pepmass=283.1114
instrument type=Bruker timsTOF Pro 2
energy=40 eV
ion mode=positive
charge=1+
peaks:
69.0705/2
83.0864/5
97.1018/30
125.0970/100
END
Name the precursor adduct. [M+H]+. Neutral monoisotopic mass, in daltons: 282.1038. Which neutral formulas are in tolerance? C13H18N2O3S (+1.1 ppm), C8H13F3N6O2 (-3.8 ppm), C14H11FN6 (+4.3 ppm); 32 CHNOPSFCl formulas within 10 ppm. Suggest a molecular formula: C13H18N2O3S. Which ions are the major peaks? 125.0970 C8H13O+; 97.1018 C7H13+; 83.0864 C6H11+. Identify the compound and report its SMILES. CC1(C)C(C(=O)NCc2nc(C(=O)O)cs2)C1(C)C.
